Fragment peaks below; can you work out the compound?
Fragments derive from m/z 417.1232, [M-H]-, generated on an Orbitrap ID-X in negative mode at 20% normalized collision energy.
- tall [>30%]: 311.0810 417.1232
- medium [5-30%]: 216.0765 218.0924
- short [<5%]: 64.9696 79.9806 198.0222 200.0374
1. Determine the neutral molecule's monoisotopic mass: 418.1311
2. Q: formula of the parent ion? C19H21N4O5S-
3. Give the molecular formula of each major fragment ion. 311.0810 C12H15N4O4S-, 218.0924 C11H12N3O2-, 198.0222 C8H8NO3S-, 79.9806 H2NO2S-
4. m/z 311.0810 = C12H15N4O4S-
5. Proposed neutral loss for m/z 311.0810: C7H6O
6. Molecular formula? C19H22N4O5S
7. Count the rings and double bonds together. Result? 11
8. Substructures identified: amide, methoxy, sulfonamide, benzene ring, furan, pyrazole
9. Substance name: 5-(4-{[(2-METHOXYPHENYL)METHYL]SULFAMOYL}-5-METHYLFURAN-2-YL)-N,N-DIMETHYL-1H-PYRAZOLE-4-CARBOXAMIDE
10. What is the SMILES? COc1ccccc1CNS(=O)(=O)c1cc(-c2[nH]ncc2C(=O)N(C)C)oc1C
